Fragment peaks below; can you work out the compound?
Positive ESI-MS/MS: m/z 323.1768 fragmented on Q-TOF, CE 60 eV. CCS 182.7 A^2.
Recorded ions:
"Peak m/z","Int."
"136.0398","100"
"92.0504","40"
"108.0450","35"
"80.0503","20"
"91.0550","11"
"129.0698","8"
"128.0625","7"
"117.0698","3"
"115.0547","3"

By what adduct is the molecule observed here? [M+H]+. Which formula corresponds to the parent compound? C20H22N2O2. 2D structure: Cc1cncc(C(=O)N2CC(c3ccccc3)C3(CCC3)C2)c1O.
